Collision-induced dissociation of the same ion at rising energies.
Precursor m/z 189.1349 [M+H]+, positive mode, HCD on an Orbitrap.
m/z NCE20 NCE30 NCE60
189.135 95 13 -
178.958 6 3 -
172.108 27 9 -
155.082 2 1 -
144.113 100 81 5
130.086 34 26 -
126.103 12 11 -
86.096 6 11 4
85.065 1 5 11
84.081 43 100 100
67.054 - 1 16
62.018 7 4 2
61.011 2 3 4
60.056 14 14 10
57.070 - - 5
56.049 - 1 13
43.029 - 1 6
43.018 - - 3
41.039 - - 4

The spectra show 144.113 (C6H14N3O+) as the strongest signal at low energy, with 84.081 (C5H10N+) taking its place at high energy.
Base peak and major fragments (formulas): 172.108 C7H14N3O2+, 144.113 C6H14N3O+, 130.086 C6H12NO2+, 126.103 C6H12N3+, 86.096 C5H12N+, 85.065 C5H9O+, 84.081 C5H10N+, 67.054 C5H7+
From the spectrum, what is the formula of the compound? C7H16N4O2
Into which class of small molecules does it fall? Organic acids and derivatives > Carboxylic acids and derivatives > Amino acids, peptides, and analogues
Annotation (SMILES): NC(N)=NCCCCC(N)C(=O)O
Which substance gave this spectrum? L-Homoarginine
Occurrence, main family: Fabaceae
